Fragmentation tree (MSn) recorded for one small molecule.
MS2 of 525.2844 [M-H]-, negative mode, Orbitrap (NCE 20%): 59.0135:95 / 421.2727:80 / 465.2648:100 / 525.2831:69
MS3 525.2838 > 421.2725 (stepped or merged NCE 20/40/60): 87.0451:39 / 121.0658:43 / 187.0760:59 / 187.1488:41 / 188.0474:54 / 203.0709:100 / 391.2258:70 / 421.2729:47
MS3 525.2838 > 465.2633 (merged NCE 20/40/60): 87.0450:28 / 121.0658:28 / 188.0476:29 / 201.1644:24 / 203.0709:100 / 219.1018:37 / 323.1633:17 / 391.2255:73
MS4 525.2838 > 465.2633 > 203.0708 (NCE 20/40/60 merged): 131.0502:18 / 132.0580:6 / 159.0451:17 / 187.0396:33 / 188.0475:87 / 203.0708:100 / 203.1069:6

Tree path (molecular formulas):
C31H41O7- -(C3H4O4)-> C28H37O3-
C31H41O7- -(C2H4O2)-> C29H37O5- -(C17H26O2)-> C12H11O3-
Question: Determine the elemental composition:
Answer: C31H42O7
Question: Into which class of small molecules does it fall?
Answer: Lipids and lipid-like molecules > Steroids and steroid derivatives > Steroid esters
Question: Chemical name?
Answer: Helvolinic acid
Question: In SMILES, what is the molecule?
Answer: CC(=O)OC1CC2(C)C(CCC3C4(C)C=CC(=O)C(C)C4C(O)C(=O)C32C)C1=C(CCC=C(C)C)C(=O)O
Question: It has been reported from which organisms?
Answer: Chaetomidium setosum, Cephalosporium caerulens
